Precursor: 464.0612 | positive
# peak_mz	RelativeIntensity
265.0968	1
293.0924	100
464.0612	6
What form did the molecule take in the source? [M+H]+
What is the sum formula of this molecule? C23H18BrN3O3
Identify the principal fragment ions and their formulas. 293.0924 C17H13N2O3+
Structure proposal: Cc1cc(C=C(C#N)C(=O)Nc2cccc(Br)c2)c(C)n1-c1ccc(C(=O)O)cc1
MS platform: Orbitrap ID-X
Collision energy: 20% (normalized)
